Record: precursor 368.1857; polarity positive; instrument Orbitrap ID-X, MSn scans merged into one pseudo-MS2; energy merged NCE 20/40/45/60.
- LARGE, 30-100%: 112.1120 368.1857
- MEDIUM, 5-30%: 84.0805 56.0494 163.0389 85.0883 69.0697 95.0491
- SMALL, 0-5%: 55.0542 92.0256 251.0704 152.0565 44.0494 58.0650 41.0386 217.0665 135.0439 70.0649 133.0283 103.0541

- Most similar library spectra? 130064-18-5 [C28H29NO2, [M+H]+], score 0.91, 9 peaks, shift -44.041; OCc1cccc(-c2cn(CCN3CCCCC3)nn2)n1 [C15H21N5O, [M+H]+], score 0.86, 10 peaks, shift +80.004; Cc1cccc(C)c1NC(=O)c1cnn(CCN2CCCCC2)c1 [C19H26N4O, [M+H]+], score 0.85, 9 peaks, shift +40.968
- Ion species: [M+H]+
- Neutral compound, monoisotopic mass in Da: 367.1784
- What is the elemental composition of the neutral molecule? C22H25NO4
- Peak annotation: 163.0389 C9H7O3+, 112.1120 C7H14N+, 95.0491 C6H7O+, 85.0883 C5H11N+, 84.0805 C5H10N+, 69.0697 C5H9+, 56.0494 C3H6N+, 55.0542 C4H7+
- Class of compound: Benzophenones
- SMILES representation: C1CCN(CCOc2ccc(C(=O)c3ccccc3C(=O)OC)cc2)CC1
- Proposed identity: Pitofenone
